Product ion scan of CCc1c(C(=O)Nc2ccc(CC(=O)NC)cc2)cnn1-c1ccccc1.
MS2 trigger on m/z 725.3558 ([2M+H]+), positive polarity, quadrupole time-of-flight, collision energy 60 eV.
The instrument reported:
# 30-100%
199.087,332.140
# 5-30%
304.144
